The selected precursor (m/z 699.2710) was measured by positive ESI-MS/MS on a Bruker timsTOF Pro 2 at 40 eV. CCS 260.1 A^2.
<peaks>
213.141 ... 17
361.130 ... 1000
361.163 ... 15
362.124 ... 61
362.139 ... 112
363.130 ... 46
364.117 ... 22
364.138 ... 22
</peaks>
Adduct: [2M+Na]+
Formula: C15H22N4O3S
